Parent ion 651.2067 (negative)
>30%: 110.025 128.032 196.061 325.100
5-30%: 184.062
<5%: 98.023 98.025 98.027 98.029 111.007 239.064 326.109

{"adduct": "[2M-H]-", "neutral_mass": "326.1078", "formula": "C15H16F2N2O4", "fragments": "196.061 C9H10NO4-, 184.062 C8H10NO4-, 128.032 C6H4F2N-", "smiles": "O=C(O)CCCNC(=O)C1CC(=O)N(c2cc(F)cc(F)c2)C1", "instrument": "Bruker timsTOF Pro 2", "collision_energy": "40 eV", "ccs": "241.9"}
